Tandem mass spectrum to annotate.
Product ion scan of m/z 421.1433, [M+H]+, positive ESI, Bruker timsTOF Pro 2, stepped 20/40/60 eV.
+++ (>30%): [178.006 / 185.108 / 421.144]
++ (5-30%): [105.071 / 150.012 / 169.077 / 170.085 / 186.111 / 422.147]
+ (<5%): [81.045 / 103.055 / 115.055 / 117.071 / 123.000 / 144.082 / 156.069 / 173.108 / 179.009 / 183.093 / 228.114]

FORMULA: C23H21ClN4O2
SMILES: Cc1onc(-c2ccccc2Cl)c1C(=O)NCc1nccn1CCc1ccccc1
